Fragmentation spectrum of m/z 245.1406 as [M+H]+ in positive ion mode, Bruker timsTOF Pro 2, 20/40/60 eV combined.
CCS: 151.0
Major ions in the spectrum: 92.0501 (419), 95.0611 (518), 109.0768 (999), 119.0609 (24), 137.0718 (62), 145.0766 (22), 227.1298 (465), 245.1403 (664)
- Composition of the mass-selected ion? C13H17N4O+
- What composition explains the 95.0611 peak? C5H7N2+
- In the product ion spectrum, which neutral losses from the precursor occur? H2O (water) to 227.1298
- what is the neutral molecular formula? C13H16N4O
- rdbe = 8
- Annotated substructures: amide; pyridine; pyrazole
- Structure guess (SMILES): Cc1cccnc1NC(=O)CCc1cnn(C)c1
- Identified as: 3-(1-methyl-1H-pyrazol-4-yl)-N-(3-methylpyridin-2-yl)propanamide
